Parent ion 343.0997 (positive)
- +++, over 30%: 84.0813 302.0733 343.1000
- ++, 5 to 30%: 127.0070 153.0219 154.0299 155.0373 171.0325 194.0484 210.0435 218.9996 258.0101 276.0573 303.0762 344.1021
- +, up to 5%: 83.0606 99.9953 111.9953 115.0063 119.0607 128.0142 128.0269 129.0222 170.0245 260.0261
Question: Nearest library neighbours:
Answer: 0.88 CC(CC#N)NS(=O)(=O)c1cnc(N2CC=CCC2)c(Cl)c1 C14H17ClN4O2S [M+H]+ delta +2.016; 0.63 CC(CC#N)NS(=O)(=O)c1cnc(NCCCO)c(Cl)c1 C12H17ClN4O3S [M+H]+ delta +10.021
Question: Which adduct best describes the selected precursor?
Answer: [M+H]+
Question: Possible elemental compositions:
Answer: C14H16ClF5N2 (+0.6 ppm), C9H14ClF3N8O (-2.0 ppm), C14H19ClN4O2S (+2.0 ppm), C19H15FO5 (+6.1 ppm); 98 CHNOPSFCl formulas within 10 ppm
Question: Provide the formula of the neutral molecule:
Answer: C14H19ClN4O2S
Question: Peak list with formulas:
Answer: 302.0733 C12H17ClN3O2S+; 258.0101 C9H9ClN3O2S+; 84.0813 C5H10N+
Question: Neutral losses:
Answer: C5H11N (piperidine) to 258.0101
Question: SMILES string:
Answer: CC(CC#N)NS(=O)(=O)c1cnc(N2CCCCC2)c(Cl)c1
Question: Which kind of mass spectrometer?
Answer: Bruker timsTOF Pro 2
Question: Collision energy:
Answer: stepped 20/40/60 eV
Question: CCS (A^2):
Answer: 181.9
